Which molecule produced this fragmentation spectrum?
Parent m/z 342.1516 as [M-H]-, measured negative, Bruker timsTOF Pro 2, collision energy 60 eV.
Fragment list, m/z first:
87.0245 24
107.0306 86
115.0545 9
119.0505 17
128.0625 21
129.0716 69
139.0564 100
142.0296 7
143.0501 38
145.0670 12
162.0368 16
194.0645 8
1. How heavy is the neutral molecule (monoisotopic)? 343.1584
2. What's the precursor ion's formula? C20H21FNO3-
3. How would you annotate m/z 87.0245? C7H3-
4. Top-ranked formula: C20H22FNO3
5. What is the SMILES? COCc1cc(CNC(=O)C2(O)CCc3ccccc3C2)ccc1F
